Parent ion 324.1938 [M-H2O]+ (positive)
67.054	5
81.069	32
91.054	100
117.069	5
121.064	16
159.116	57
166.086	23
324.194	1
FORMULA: C19H26N4O2
FRAGMENTS: 121.064 C8H9O+, 91.054 C7H7+, 81.069 C6H9+
INSTRUMENT: Orbitrap ID-X
COLLISION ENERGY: NCE 30
